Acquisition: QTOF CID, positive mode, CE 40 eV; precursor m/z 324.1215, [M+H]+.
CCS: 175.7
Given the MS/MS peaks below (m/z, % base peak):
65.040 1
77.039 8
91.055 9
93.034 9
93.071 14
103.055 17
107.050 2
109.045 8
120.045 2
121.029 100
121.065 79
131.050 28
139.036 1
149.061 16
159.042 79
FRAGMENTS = 159.042 C8H6F3+; 149.061 C9H9O2+; 121.029 C7H5O2+
FORMULA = C17H16F3NO2
RDBE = 9
GROUPS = amide, benzene ring, trifluoromethyl
SMILES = CCOc1ccccc1C(=O)NCc1ccc(C(F)(F)F)cc1
NAME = 2-ethoxy-N-{[4-(trifluoromethyl)phenyl]methyl}benzamide
